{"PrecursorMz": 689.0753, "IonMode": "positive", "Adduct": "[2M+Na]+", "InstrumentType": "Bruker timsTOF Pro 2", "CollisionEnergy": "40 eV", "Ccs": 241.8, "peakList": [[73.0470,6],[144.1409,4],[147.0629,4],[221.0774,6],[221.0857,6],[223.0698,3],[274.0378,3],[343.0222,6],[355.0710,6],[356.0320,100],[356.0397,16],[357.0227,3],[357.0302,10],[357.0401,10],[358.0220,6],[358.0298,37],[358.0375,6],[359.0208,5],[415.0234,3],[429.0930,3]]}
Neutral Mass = 333.0438
Formula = C13H16ClNO5S
Groups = carboxylic acid, sulfonamide, benzene ring, aryl chloride
Smiles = Cc1ccc(Cl)c(S(=O)(=O)NC2(CC(=O)O)CCOC2)c1
